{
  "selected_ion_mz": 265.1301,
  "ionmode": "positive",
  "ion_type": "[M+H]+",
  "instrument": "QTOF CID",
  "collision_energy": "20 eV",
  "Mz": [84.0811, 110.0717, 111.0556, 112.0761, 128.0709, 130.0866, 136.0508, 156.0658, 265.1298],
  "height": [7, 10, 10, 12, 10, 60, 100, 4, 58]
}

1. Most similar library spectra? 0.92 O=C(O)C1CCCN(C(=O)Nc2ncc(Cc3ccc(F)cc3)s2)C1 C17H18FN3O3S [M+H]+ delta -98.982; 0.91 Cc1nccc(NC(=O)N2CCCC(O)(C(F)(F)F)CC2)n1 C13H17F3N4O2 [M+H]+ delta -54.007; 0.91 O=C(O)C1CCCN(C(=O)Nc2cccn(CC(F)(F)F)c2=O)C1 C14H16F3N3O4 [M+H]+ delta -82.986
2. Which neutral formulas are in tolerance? C12H16N4O3 (+2.2 ppm), C12H24O2S2 (+4.0 ppm), C11H21ClN2O3 (-4.7 ppm), C12H16F4N2 (-8.1 ppm), C12H19ClF2N2 (+8.9 ppm); 12 CHNOPSFCl formulas within 10 ppm
3. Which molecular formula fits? C12H16N4O3
4. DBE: 7
5. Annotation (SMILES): Cc1nccc(NC(=O)N2CCC(C)(C(=O)O)C2)n1
